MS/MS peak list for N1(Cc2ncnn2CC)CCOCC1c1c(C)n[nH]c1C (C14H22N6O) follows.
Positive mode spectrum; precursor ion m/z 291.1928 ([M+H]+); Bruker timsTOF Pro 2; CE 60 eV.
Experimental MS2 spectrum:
70.040:46[C2H4N3+] 80.051:15[C5H6N+] 82.040:30[C3H4N3+] 92.050:14[C6H6N+] 109.076:100[C6H9N2+] 110.072:19[C5H8N3+] 123.092:46[C7H11N2+] 133.077:17[C8H9N2+] 134.072:75[C7H8N3+] 148.087:20[C8H10N3+] 150.103:17[C8H12N3+] 178.098:12[C9H12N3O+]
Collision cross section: 163.7
